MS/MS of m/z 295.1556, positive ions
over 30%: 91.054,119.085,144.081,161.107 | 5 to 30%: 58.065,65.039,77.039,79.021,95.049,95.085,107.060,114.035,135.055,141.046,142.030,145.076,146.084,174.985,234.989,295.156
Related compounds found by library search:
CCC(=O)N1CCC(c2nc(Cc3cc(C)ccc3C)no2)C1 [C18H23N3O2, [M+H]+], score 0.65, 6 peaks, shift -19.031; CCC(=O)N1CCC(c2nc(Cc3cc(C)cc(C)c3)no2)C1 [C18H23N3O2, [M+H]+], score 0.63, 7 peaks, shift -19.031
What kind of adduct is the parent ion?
[M+H]+
What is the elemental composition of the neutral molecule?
C17H18N4O
Peak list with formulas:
161.107 C10H13N2+; 119.085 C9H11+; 107.060 C6H7N2+
Notable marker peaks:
77.039 = phenyl
2D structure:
CC(c1cnccn1)c1nc(C(C)(C)c2ccccc2)no1
Instrument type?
Orbitrap ID-X, MSn scans merged into one pseudo-MS2
Collision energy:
NCE 15/20/40/60 merged
